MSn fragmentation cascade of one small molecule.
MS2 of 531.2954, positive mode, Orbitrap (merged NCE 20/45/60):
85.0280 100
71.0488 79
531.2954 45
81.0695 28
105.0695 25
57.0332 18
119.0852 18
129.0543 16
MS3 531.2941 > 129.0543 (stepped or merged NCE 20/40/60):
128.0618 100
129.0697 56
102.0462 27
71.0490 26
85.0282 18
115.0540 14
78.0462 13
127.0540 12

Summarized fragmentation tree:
C30H43O8+ -(C24H34O5)-> C6H9O3+
Precursor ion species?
[M+H]+
Which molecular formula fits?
C30H42O8
Compound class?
Steroids and steroid derivatives / Steroid lactones
State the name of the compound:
proscillaridin
Can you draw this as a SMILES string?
CC1OC(OC2C=C3CCC4C(CCC5(C)C(c6ccc(=O)oc6)CCC45O)C3(C)CC2)C(O)C(O)C1O
Q: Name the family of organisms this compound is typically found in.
Hyacinthaceae
